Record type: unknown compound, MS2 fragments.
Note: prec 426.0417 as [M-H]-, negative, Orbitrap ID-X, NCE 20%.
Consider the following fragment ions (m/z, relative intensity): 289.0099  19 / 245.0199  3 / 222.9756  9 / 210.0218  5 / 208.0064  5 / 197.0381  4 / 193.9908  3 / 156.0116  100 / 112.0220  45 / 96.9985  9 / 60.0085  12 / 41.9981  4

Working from [M-H]-: M = 426.0417 + 1.0073 = 427.0490 Da.
134 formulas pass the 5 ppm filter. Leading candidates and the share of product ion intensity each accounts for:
C15H20F2NO5PS2 +0.3 ppm, 100%
C13H14F4N5O3PS -0.3 ppm, 100%
C16H14FN3O8S +1.0 ppm, 100%
C13H19Cl2N5O5S +1.4 ppm, 100%
C16H17N3O7S2 -4.3 ppm, 100%
Tie-break: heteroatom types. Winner C16H17N3O7S2 (-4.3 ppm, RDBE 10); runner-up C16H14FN3O8S needs more element kinds.
Going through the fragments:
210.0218 C9H8NO3S-, loss of C7H8N2O4S
197.0381 C8H9N2O2S-, loss of C8H7NO5S
156.0116 C6H6NO2S-, loss of C10H10N2O5S
112.0220 C5H6NS-, loss of C11H10N2O7S
96.9985 C4H3NS-, loss of C12H13N2O7S
60.0085 CH2NO2-, loss of C15H14N2O5S2
41.9981 CNO-, loss of C15H16N2O6S2; cyanate
Pretty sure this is cefoxitin, C16H17N3O7S2, SMILES OC(=O)C1=C(COC(N)=O)CSC2N1C(=O)C2(NC(=O)Cc1cccs1)OC.
